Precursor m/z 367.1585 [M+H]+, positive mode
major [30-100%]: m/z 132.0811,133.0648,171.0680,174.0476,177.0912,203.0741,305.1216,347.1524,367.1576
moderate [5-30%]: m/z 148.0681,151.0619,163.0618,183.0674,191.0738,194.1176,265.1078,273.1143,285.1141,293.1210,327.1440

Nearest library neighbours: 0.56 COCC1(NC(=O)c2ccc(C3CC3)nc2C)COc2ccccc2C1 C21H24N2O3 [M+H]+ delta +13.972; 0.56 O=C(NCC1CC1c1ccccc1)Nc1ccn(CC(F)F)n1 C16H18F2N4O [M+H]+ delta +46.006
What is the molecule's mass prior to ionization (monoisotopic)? 366.1503
Proposed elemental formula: C17H20F2N4O3
Which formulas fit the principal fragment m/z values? 305.1216 C15H15F2N4O+; 177.0912 C11H13O2+; 174.0476 C6H6F2N3O+; 171.0680 C6H8FN4O+; 132.0811 C9H10N+
Deduced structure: Cn1cc(NC(=O)NCC2(c3ccccc3)COCCO2)c(C(F)F)n1
Instrument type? Bruker timsTOF Pro 2
Collision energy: 20 eV
Collision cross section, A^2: 180.8
